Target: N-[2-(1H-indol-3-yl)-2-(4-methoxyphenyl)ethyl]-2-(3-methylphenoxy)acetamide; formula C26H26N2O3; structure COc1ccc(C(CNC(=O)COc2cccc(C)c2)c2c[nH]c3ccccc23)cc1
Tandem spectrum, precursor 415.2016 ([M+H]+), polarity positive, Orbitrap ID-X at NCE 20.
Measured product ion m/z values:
Strong: 162.091, 298.144
Medium: 121.065, 150.091
Weak: 241.122, 250.122, 270.149, 307.144
